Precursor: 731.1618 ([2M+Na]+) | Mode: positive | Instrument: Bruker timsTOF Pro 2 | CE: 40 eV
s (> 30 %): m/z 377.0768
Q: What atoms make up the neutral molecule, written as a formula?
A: C13H17F3N2O4S
Q: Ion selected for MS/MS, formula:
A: C26H34F6N4NaO8S2+
